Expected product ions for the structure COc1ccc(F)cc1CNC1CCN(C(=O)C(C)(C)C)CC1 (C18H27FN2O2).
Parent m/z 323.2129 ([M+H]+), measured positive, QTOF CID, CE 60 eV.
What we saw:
strong (>30%): 109.0451 [C7H6F+]
medium (5-30%): 83.0297 [C5H4F+]
weak (<5%): 139.0557 [C8H8FO+] 89.0391 [C7H5+] 111.0610 [C7H8F+]
